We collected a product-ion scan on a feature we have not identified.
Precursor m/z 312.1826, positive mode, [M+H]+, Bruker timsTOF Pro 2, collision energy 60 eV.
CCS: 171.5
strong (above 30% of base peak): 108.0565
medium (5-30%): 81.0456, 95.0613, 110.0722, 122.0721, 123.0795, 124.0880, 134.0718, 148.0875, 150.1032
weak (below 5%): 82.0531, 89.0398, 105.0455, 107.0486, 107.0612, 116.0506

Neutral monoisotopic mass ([M+H]+): 312.1826 - 1.0073 = 311.1753 Da
Considering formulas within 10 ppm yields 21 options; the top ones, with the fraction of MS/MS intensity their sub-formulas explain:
C14H22FN5O2 -1.4 ppm, 100%
C17H21N5O +2.3 ppm, 100%
C15H26N3O2P -3.0 ppm, 100%
C16H26ClN3O -3.6 ppm, 99%
C14H25N5OS -8.5 ppm, 100%
Tied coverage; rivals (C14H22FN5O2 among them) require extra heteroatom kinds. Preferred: C17H21N5O, +2.3 ppm, RDBE 10.
Annotated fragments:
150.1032 C8H12N3+, loss of C9H10N2O
148.0875 C8H10N3+, loss of C9H12N2O
134.0718 C7H8N3+, loss of C10H14N2O
124.0880 C6H10N3+, loss of C11H12N2O
122.0721 C6H8N3+, loss of C11H14N2O
108.0565 C5H6N3+, loss of C12H16N2O
95.0613 C5H7N2+, loss of C12H15N3O
Each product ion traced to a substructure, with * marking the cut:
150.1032 *C1CCN(c2cnn(C)c2)C1
148.0875 *C1CCN(c2cnn(C)c2)C1
134.0718 *C1CCN(c2cnn(*)c2)C1
95.0613 *CNC1CCN(*)C1
Our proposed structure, COc1cc(CNC2CCN(c3cnn(C)c3)C2)ccc1C#N, matches the formula C17H21N5O.
